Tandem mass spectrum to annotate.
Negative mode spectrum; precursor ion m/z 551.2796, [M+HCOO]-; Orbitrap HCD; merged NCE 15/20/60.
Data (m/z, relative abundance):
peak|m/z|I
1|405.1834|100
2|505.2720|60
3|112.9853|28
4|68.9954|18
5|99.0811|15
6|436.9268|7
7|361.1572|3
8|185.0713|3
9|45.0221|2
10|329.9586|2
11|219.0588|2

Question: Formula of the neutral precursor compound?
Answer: C27H42N2O5S
Question: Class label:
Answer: Macrolides and analogues / Epothilones and analogues
Question: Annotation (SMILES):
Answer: CC(=Cc1csc(C)n1)C1CC2OC2(C)CCCC(C)C(O)C(C)C(=O)C(C)(C)C(O)CC(=O)N1
Question: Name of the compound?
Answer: Ixabepilone
